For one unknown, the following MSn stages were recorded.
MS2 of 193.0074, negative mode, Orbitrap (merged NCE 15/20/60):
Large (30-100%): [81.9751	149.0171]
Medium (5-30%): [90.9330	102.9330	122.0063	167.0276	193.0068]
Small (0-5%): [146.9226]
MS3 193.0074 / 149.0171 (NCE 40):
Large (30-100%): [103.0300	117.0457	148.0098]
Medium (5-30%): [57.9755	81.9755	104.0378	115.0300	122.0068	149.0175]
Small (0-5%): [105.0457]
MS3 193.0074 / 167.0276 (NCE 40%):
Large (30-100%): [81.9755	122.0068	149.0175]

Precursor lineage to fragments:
C8H5N2O2S-, minus CO2 gives C7H5N2S-
- Adduct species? [M-H]-
- Which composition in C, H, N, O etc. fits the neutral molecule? C8H6N2O2S
- Tentative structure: n1cnc(C(=O)O)c2scc(C)c12
